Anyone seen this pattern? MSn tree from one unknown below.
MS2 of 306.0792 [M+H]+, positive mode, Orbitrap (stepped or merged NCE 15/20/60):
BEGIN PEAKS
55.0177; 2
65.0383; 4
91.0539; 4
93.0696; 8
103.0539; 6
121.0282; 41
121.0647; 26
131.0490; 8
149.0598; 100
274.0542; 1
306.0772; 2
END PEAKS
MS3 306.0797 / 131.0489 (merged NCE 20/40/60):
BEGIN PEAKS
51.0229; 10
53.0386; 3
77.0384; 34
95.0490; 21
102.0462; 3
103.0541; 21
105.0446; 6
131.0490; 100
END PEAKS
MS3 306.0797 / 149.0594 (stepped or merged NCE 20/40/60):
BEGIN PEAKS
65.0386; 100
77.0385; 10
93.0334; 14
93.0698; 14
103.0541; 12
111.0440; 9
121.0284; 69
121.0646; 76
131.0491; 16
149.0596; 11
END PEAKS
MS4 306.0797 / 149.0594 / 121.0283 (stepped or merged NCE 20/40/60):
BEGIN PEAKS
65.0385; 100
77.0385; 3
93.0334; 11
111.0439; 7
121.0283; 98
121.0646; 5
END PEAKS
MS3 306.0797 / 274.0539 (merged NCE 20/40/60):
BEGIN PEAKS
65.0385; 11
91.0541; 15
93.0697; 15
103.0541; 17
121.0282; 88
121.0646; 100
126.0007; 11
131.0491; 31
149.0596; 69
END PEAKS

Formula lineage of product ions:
C15H16NO4S+, minus C6H9NO3S gives C9H7O+
C15H16NO4S+, minus C6H7NO2S gives C9H9O2+, minus C2H4 gives C7H5O2+
C15H16NO4S+, minus CH4O gives C14H12NO3S+
Formula	C15H15NO4S
Smiles	CCOc1ccccc1C(=O)Nc1ccsc1C(=O)OC
